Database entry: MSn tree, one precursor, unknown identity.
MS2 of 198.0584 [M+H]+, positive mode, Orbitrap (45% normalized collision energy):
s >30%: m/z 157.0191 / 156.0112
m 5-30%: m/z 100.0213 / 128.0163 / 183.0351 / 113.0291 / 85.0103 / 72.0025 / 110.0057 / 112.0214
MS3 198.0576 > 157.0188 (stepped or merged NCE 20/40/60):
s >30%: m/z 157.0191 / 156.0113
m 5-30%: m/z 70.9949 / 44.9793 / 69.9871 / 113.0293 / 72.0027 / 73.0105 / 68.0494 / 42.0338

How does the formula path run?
C9H12NO2S+ -(C3H5)-> C6H7NO2S+
Elemental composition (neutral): C9H11NO2S
Enter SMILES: C(=O)(O)c1sc(CC2CC2)nc1C
